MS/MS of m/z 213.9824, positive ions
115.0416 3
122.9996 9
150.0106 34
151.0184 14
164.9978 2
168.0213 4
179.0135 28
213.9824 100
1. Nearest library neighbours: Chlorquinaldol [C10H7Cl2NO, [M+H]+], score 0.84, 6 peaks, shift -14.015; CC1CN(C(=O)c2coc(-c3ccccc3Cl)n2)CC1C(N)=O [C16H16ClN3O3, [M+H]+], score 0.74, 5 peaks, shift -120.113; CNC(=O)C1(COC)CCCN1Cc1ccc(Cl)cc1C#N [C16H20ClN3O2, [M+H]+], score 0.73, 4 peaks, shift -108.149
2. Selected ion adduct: [M+H]+
3. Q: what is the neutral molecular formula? C9H5Cl2NO
4. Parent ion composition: C9H6Cl2NO+
5. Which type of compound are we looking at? Haloquinolines
6. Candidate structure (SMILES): Oc1c(Cl)cc(Cl)c2cccnc12
7. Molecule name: chloroxine
8. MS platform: Orbitrap ID-X
9. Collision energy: NCE 20/60 merged
